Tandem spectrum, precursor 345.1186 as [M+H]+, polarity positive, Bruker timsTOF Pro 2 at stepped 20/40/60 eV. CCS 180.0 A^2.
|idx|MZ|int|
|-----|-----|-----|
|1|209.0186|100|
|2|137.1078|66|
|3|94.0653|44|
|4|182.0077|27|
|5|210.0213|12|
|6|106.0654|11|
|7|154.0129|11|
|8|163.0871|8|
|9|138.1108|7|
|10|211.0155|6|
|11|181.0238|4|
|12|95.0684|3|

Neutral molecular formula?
C17H17FN4OS
2D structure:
c1(C)c(F)ccc2sc(NC(=O)N(C)CCc3ccccn3)nc12
